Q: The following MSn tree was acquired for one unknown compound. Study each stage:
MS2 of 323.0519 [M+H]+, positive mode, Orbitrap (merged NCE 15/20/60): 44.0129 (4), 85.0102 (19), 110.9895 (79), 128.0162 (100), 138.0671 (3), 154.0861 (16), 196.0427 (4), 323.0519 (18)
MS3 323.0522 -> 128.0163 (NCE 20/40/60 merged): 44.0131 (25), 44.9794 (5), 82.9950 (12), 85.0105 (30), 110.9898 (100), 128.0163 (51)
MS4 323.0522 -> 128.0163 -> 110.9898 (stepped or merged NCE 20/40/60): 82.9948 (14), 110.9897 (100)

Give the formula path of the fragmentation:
C14H15N2O3S2+ -(C9H9NO2S)-> C5H6NOS+ -(H3N)-> C5H3OS+
Empirical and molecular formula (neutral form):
C14H14N2O3S2
Predicted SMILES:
COc1ccc(NC(=S)NC(=O)c2cccs2)cc1OC
